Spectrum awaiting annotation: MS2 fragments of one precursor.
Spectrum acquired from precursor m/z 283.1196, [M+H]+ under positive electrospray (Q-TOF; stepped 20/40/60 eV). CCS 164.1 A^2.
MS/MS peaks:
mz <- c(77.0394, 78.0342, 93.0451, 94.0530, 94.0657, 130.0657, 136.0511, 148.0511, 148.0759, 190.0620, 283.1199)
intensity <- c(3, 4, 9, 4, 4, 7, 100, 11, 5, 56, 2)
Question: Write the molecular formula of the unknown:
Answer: C15H14N4O2
Question: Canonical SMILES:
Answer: O=C(CCn1nc2ccccn2c1=O)Nc1ccccc1
Question: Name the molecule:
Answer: 3-{3-oxo-2H,3H-[1,2,4]triazolo[4,3-a]pyridin-2-yl}-N-phenylpropanamide
